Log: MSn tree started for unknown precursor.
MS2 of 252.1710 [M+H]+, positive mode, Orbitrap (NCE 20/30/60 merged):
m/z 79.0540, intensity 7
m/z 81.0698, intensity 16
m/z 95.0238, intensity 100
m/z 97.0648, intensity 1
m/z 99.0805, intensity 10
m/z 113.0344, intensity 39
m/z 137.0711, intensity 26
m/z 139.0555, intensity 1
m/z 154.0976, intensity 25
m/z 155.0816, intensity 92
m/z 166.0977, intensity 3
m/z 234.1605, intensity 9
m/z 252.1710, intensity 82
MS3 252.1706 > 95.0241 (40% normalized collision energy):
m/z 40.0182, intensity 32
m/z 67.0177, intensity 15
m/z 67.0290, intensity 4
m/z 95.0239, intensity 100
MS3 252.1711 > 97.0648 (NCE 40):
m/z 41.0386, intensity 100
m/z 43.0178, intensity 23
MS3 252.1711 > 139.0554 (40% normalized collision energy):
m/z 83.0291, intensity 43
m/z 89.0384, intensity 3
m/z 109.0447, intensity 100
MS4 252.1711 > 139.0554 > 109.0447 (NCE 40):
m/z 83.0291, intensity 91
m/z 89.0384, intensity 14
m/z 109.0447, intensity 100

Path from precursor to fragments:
C13H22N3O2+ -(C9H19NO)-> C4H3N2O+
C13H22N3O2+ -(C7H13N3O)-> C6H9O+
Elemental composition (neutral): C13H21N3O2. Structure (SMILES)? CC(C)n1ccc(C(=O)NCC2CCCCO2)n1.
